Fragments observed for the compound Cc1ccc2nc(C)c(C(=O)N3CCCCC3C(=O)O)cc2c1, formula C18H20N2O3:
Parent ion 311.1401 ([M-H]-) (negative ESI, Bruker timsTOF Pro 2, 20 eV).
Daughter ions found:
mass/charge	abundance	Annotation
267.1500	100	C17H19N2O-
311.1395	73	C18H19N2O3-
156.0821	9	C11H10N-
265.1344	6	C17H17N2O-
239.1551	5	C16H19N2-
Ion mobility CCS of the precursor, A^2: 180.4
